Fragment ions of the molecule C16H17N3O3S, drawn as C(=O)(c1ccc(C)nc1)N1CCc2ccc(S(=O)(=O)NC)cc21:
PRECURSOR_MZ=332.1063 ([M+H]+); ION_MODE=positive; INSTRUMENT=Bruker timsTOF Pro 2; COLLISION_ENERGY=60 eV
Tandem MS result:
strong (>30%): 92.0501 [C6H6N+] 120.0453 [C7H6NO+]
medium (5-30%): 65.0388 122.0599 [C7H8NO+] 167.0740 181.0888 235.0869 [C15H11N2O+] 236.0939 [C15H12N2O+]
weak (<5%): 94.0648 [C6H8N+] 136.0767 166.0656 182.0961 207.0912 [C14H11N2+] 209.0824 220.1021 237.1014 [C15H13N2O+]
Collision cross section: 172.4
